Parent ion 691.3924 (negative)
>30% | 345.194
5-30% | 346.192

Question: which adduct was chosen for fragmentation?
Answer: [2M-H]-
Question: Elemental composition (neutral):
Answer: C18H26N4O3
Question: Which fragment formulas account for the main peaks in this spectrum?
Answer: 345.194 C18H25N4O3-
Question: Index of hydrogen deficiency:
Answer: 8
Question: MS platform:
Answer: Bruker timsTOF Pro 2
Question: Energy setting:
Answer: 20 eV
Question: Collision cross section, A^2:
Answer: 252.0
